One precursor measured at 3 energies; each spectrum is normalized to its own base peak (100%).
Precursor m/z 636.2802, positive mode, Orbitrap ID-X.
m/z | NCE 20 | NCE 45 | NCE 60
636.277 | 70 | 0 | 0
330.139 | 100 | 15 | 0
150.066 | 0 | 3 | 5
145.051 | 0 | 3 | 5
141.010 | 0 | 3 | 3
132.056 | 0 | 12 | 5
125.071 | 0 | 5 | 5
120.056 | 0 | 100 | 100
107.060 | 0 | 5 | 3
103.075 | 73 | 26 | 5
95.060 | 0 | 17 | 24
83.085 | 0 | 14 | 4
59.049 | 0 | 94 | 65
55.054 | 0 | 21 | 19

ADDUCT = [M]+
FORMULA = C30H43ClN5O8+
SMILES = C(CCCCOc1ccc(Cl)cc1)CN=C(NC#N)Nc1cc[n+](COC(=O)OCCOCCOCCOCCOC)cc1
NAME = Teglarinad
